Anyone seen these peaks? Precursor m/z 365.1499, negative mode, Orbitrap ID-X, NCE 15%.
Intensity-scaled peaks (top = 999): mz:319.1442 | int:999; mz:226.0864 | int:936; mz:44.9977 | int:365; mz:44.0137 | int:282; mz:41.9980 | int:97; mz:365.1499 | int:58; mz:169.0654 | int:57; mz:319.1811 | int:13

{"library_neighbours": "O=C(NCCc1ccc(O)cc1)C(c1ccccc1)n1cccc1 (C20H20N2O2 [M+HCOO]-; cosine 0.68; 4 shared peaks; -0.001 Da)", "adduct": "[M+HCOO]-", "candidate_formulas": "C15H21ClN6 (+0.2 ppm), C15H20F4N2O (+1.6 ppm), C20H20N2O2 (-2.4 ppm), C11H22FN6O2P (-2.8 ppm), C9H22F2N4O6 (+3.0 ppm); 17 CHNOPSFCl formulas within 5 ppm", "formula": "C20H20N2O2", "precursor_ion": "C21H21N2O4-", "smiles": "O=C(NCCC(O)c1cccc2ccccc12)Nc1ccccc1"}
